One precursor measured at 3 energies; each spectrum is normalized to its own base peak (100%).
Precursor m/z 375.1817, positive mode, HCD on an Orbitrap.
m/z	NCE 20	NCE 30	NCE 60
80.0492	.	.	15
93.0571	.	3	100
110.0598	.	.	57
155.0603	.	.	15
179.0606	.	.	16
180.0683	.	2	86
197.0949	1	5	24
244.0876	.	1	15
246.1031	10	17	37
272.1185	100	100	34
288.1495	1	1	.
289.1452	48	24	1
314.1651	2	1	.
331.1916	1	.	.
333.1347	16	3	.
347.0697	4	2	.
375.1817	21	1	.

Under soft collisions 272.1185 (C18H14N3+) leads; under hard collisions 93.0571 (C6H7N+) leads.
{"adduct": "[M+H]+", "fragments": "333.1347 C19H17N4O2+; 289.1452 C18H17N4+; 272.1185 C18H14N3+; 246.1031 C16H12N3+; 244.0876 C16H10N3+; 180.0683 C12H8N2+; 179.0606 C12H7N2+; 155.0603 C10H7N2+", "formula": "C22H22N4O2", "smiles": "c12c(c3cc(C#N)ccc3n1Cc1ccccn1)CC(NC(=O)OC(C)C)C2"}
